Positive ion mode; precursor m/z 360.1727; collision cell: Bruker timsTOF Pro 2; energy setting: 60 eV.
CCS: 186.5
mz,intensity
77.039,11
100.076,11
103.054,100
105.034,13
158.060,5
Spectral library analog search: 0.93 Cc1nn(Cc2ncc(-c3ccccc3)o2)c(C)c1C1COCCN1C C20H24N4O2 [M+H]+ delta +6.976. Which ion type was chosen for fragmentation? [M+H]+. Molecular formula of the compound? C19H22FN3O3. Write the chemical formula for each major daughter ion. 158.060 C10H8NO+, 105.034 C7H5O+, 100.076 C5H10NO+, 77.039 C6H5+. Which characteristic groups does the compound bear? amide; tertiary amine; benzene ring; morpholine; pyrrolidine. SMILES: O=C(C1CC(F)CN1Cc1ncc(-c2ccccc2)o1)N1CCOCC1.
